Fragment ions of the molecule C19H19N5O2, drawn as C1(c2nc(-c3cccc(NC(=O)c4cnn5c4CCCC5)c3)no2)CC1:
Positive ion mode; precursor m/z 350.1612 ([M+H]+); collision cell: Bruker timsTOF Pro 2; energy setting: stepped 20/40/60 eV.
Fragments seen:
m/z,I,label
149.072,999,C8H9N2O+
350.162,766,C19H20N5O2+
282.136,494,C15H16N5O+
121.040,64,C6H5N2O+
123.093,51,C7H11N2+
264.126,37,C15H14N5+
121.077,23,C7H9N2+
94.066,22,C6H8N+
